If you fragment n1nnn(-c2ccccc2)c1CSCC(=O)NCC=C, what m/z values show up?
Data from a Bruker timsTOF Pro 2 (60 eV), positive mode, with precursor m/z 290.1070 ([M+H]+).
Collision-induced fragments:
dominant: m/z 131.061, 119.061, 77.039 [C6H5+], 104.050, 92.050, 132.069
intermediate: m/z 70.066 [C4H8N+], 106.065, 65.039, 117.058, 93.059, 102.035
Collision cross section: 166.7
